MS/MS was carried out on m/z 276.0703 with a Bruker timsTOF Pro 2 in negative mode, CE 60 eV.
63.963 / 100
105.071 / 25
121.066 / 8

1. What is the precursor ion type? [M-H]-
2. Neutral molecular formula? C14H15NO3S
3. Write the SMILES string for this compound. Cc1ccc(S(=O)(=O)Nc2ccccc2O)c(C)c1
4. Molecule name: N-(2-hydroxyphenyl)-2,4-dimethylbenzene-1-sulfonamide
